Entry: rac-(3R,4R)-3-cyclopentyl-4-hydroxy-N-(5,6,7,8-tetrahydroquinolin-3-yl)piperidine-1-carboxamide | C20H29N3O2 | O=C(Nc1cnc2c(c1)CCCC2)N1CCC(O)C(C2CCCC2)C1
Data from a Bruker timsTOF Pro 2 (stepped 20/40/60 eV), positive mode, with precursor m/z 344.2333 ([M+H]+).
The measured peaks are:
TALL: 175.088 [C10H11N2O+], 344.234 [C20H30N3O2+]
MEDIUM: 147.056 [C8H7N2O+], 170.155 [C10H20NO+]
SHORT: 133.041 [C7H5N2O+], 152.144 [C10H18N+]
